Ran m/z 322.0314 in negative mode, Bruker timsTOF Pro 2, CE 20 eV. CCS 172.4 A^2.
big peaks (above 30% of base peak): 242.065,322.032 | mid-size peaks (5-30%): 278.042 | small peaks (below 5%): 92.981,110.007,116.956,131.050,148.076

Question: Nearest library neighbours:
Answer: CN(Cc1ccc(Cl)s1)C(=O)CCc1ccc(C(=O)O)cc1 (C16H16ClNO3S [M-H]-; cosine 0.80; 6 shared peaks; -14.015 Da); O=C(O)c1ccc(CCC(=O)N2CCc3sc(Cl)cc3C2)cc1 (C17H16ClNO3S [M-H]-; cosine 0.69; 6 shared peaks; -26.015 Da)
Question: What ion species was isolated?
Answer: [M-H]-
Question: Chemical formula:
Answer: C15H14ClNO3S
Question: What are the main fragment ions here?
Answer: 278.042 C14H13ClNOS-, 242.065 C14H12NOS-, 131.050 C9H7O-
Question: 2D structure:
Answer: O=C(CCc1ccccc1C(=O)O)NCc1ccc(Cl)s1
Question: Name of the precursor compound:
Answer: 2-(2-{[(5-chlorothiophen-2-yl)methyl]carbamoyl}ethyl)benzoic acid
